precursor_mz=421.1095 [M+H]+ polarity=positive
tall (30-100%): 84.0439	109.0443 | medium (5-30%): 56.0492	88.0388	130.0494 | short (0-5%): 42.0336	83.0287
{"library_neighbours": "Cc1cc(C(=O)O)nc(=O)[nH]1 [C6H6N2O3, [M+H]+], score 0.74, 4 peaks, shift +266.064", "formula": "C17H17FN6O4S", "precursor_ion": "C17H18FN6O4S+", "fragments": "130.0494 C5H8NO3+; 109.0443 C7H6F+; 84.0439 C4H6NO+", "groups": "carboxylic acid; amide; thioether; benzene ring; imidazole; pyrimidine; aryl fluoride", "smiles": "CC(=O)NC(CSc1nc2c(=O)[nH]c(N)nc2n1Cc1ccc(F)cc1)C(=O)O", "instrument": "Orbitrap ID-X", "collision_energy": "60% (normalized)"}
